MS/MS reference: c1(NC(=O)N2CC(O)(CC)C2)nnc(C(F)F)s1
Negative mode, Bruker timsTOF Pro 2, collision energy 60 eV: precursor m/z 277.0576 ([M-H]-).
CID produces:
Major (>30%) at m/z 110.048 [C5H6N2O-].
Moderate (5-30%) at m/z 125.071 [C6H9N2O-] 112.051 97.028 [C5H5O2-] 96.020 81.975.
Minor (<5%) at m/z 109.989 69.975 [C2NS-].
Ion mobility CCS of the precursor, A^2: 160.7
